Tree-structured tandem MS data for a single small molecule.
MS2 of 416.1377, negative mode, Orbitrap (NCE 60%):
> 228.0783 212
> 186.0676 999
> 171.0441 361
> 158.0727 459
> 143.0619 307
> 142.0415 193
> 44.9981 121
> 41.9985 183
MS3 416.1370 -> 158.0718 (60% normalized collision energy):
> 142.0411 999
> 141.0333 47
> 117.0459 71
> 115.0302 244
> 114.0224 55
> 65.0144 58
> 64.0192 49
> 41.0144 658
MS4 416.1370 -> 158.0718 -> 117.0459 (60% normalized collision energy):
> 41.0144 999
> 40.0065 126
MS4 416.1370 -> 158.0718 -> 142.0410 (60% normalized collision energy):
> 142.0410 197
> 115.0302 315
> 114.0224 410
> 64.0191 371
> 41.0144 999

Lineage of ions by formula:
C22H18N5O4- -(C13H10N2O4)-> C9H8N3- -(C2H3N)-> C7H5N2-
C22H18N5O4- -(C13H10N2O4)-> C9H8N3- -(CH4)-> C8H4N3-
adduct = [M-H]-
formula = C22H19N5O4
smiles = CC1(c2cccc(-c3noc(CN4CCc5ccccc5C4=O)n3)c2)NC(=O)NC1=O
